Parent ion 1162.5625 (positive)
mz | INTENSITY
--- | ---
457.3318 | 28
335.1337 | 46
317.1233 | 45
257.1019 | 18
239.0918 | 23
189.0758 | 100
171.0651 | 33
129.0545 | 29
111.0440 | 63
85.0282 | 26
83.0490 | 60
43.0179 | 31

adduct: [M+NH4]+
neutral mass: 1144.5302
formula: C55H84O25
fragments: 335.1337 C14H23O9+, 317.1233 C14H21O8+, 189.0758 C8H13O5+, 129.0545 C6H9O3+, 111.0440 C6H7O2+, 85.0282 C4H5O2+, 83.0490 C5H7O+, 43.0179 C2H3O+
class: Terpene glycosides
smiles: CC(=O)OC1C(C)OC(OC(=O)C23CCC(C)(C)CC2C2=CCC4C5(C)CC(O)C(OC6OC(C(=O)O)C(O)C(O)C6O)C(C)(C(=O)O)C5CCC4(C)C2(C)CC3)C(OC2OC(C)C(O)C(O)C2O)C1OC1OCC(O)(CO)C1O
instrument: Orbitrap ID-X, MSn scans merged into one pseudo-MS2
collision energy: NCE 15/20/40/60 merged
